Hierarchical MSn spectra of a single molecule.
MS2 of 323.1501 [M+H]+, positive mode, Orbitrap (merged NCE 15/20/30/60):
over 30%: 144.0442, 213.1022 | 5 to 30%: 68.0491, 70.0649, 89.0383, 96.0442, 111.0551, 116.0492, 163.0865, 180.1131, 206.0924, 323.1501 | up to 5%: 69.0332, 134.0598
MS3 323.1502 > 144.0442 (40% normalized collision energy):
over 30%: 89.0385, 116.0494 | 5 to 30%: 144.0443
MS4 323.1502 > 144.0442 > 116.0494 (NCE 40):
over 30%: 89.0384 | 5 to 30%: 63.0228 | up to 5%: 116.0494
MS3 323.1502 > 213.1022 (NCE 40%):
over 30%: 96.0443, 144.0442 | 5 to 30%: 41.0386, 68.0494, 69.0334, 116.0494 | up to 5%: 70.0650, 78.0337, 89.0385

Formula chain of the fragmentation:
C18H19N4O2+ -(C9H13N3O)-> C9H6NO+ -(CO)-> C8H6N+
C18H19N4O2+ -(C5H6N2O)-> C13H13N2O+
Formula: C18H18N4O2
Smiles: Cc1ccc(OC2CCN(C(=O)c3cc4ccccc4[nH]3)C2)nn1
